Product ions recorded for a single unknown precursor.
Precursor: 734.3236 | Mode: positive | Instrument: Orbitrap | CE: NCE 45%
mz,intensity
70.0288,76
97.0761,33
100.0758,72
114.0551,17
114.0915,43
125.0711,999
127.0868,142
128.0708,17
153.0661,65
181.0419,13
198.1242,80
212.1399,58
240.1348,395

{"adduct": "[M+H]+", "formula": "C40H49Cl2N5O4", "smiles": "CCOc1cc(C(C)(C)C)ccc1C1=NC(C)(c2ccc(Cl)cc2)C(C)(c2ccc(Cl)cc2)N1C(=O)N1CCN(CC(=O)N2CCOCC2)CC1"}
